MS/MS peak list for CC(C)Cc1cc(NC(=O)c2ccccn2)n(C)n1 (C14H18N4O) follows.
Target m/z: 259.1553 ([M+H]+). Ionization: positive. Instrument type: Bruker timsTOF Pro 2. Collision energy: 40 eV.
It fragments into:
short (below 5%): 106.0297 [C6H4NO+] / 122.0360 [C5H4N3O+]. medium (5-30%): 78.0353 [C5H4N+] / 80.0508 [C5H6N+] / 137.0592 [C6H7N3O+]. tall (above 30% of base peak): 124.0515 [C5H6N3O+] / 180.1136 [C9H14N3O+].
CCS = 164.2
